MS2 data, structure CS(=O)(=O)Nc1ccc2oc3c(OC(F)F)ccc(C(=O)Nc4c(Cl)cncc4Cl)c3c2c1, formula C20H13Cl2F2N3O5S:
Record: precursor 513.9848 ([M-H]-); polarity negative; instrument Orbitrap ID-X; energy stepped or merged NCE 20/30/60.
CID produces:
BIG PEAKS, 30-100%: 478.0069 [C20H11ClF2N3O5S-]	513.9837 [C20H12Cl2F2N3O5S-] | MID-SIZE PEAKS, 5-30%: 76.9696	197.0472	331.0140	332.0221	348.0167	349.0244	363.0441	398.0136	399.0213 [C19H12ClN2O4S-]	400.0294 [C19H9ClF2N3O3-]	434.9983 | SMALL PEAKS, 0-5%: 106.0167	271.0316	313.0481	320.0216	414.0444
